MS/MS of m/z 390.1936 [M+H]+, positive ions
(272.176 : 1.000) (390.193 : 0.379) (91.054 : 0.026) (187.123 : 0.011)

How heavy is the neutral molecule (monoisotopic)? 389.1852. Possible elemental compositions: C22H23N5O2 (+3.0 ppm), C15H32FNO7S (-5.2 ppm), C14H30F2N3O5P (-7.2 ppm), C10H28ClN9O5 (-9.9 ppm); 79 CHNOPSFCl formulas within 10 ppm. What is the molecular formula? C22H23N5O2. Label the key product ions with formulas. 272.176 C16H22N3O+. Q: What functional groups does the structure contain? amide; nitrile; benzene ring; morpholine; pyrazole. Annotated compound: 5-[3-(1-benzyl-3,5-dimethyl-1H-pyrazol-4-yl)morpholine-4-carbonyl]-1H-pyrrole-2-carbonitrile. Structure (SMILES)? Cc1nn(Cc2ccccc2)c(C)c1C1COCCN1C(=O)c1ccc(C#N)[nH]1. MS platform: Bruker timsTOF Pro 2. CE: 20 eV. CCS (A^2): 200.5.
